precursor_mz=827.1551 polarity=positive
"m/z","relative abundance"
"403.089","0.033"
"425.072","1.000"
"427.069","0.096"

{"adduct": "[2M+Na]+", "formula": "C17H18Cl2F2N4O", "fragments": "425.072 C17H18Cl2F2N4NaO+", "instrument": "Bruker timsTOF Pro 2", "collision_energy": "20 eV", "ccs": "276.4"}
